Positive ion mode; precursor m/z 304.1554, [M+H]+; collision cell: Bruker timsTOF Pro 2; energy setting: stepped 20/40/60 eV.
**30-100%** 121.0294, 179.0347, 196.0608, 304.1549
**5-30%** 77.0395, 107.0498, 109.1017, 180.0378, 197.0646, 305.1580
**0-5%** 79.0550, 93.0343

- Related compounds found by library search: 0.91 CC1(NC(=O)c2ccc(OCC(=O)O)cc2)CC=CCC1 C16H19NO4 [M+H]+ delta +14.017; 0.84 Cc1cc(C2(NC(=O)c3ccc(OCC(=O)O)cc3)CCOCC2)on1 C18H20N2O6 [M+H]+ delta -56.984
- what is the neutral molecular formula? C17H21NO4
- Composition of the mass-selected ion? C17H22NO4+
- Fragment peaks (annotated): 196.0608 C9H10NO4+, 179.0347 C9H7O4+, 121.0294 C7H5O2+
- Which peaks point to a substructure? 77.0395 = phenyl
- Which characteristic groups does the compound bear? carboxylic acid, amide, benzene ring
- Propose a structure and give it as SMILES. O=C(O)COc1ccc(C(=O)NC2CCC=CCCC2)cc1
- What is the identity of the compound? 2-{4-[(cyclooct-4-en-1-yl)carbamoyl]phenoxy}acetic acid
